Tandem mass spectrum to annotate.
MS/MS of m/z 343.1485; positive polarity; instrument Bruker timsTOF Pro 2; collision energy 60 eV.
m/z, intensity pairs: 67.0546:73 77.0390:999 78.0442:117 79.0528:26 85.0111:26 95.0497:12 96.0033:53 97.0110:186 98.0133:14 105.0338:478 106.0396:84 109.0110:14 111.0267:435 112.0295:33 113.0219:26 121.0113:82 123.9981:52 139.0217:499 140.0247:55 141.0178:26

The [M+H]+ assignment implies a neutral mass of 343.1485 - 1.0073 = 342.1412 Da.
Within 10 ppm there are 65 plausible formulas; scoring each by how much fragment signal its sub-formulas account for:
C16H23FN2O3S -0.3 ppm, 88%
C17H27O3PS -1.8 ppm, 89%
C18H27ClO2S -2.4 ppm, 88%
C10H24FN6O2PS +2.7 ppm, 75%
C19H22N2O2S +3.0 ppm, 88%
Fragment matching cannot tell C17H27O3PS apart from C19H22N2O2S; the correct formula is C19H22N2O2S (+3.0 ppm, RDBE 10).
Which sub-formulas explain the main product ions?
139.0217 C7H7OS+, loss of C12H16N2O
123.9981 C6H4OS+, loss of C13H19N2O
121.0113 C7H5S+, loss of C12H18N2O2
111.0267 C6H7S+, loss of C13H16N2O2
105.0338 C7H5O+, loss of C12H18N2OS; benzoyl
97.0110 C5H5S+, loss of C14H18N2O2
96.0033 C5H4S+, loss of C14H19N2O2
77.0390 C6H5+, loss of C13H18N2O2S; phenyl
67.0546 C5H7+, loss of C14H16N2O2S
Proposed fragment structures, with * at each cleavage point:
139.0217 *C(=O)c1sccc1CC
123.9981 *Cc1ccsc1C(*)=O
111.0267 *c1sccc1CC
105.0338 *C(=O)c1ccccc1
Formula C19H22N2O2S - structure c1csc(C(=O)NC2CCN(C(=O)c3ccccc3)CC2)c1CC.
